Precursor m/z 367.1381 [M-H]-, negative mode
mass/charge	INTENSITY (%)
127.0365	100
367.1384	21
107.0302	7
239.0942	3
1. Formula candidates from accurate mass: C20H18F2N4O (+1.4 ppm), C10H16F4N10O (+2.5 ppm), C18H28Cl2F2O (-8.6 ppm), C11H22ClFN8O3 (-9.1 ppm); 92 CHNOPSFCl formulas within 10 ppm
2. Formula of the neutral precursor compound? C20H18F2N4O
3. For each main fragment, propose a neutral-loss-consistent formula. 239.0942 C13H11N4O-; 127.0365 C7H5F2-; 107.0302 C7H4F-
4. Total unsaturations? 13
5. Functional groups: amide; benzene ring; aryl fluoride
6. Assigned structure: Cc1cc(F)c(C(=O)Nc2ccc(-c3nnc4n3CCCC4)cc2)c(F)c1
7. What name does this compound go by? 2,6-difluoro-4-methyl-N-(4-{5H,6H,7H,8H-[1,2,4]triazolo[4,3-a]pyridin-3-yl}phenyl)benzamide
8. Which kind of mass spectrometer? Bruker timsTOF Pro 2
9. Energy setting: 20 eV
10. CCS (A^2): 200.6
